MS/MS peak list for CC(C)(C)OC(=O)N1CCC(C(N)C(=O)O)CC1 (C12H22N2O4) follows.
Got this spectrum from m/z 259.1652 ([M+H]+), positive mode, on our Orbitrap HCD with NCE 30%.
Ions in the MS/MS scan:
+++, >30%: 96.0807 [C6H10N+] 113.1072 [C6H13N2+] 185.0923 [C8H13N2O3+]. ++, 5-30%: 141.1022 [C7H13N2O+] 142.0863 [C7H12NO2+] 159.1129 [C7H15N2O2+] 203.1028 [C8H15N2O4+]. +, <5%: 157.0972 [C7H13N2O2+].
